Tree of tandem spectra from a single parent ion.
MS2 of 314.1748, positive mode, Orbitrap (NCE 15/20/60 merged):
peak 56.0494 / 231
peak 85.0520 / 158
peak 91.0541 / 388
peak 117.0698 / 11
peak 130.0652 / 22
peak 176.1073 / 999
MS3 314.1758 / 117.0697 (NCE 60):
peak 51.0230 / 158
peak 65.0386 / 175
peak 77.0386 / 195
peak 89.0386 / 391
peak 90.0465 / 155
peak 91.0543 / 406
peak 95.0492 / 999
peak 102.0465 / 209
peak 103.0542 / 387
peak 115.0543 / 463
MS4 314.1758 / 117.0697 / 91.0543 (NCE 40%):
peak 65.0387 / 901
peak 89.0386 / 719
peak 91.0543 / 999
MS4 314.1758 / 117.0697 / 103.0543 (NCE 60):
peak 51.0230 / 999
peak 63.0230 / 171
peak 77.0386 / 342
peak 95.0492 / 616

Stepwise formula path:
C19H24NO3+, minus C10H15NO3 gives C9H9+, minus C2H2 gives C7H7+
C19H24NO3+, minus C10H15NO3 gives C9H9+, minus CH2 gives C8H7+
{"adduct": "[M+H]+", "formula": "C19H23NO3", "smiles": "c1cccc(OCC)c1OC(c1ccccc1)C1CNCCO1", "name": "Reboxetine"}
